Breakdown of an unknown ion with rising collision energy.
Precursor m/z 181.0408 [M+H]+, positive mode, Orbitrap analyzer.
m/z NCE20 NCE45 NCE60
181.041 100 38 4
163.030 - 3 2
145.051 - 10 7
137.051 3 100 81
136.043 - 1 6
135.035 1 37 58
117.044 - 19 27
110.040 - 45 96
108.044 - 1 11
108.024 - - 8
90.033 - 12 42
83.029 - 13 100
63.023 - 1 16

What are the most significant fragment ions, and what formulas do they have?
137.051 C7H6FN2+; 135.035 C7H4FN2+; 117.044 C7H5N2+
Top-ranked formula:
C8H5FN2O2
What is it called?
5-fluoro-1H-1,3-benzodiazole-6-carboxylic acid
Suggested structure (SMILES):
O=C(O)c1cc2nc[nH]c2cc1F
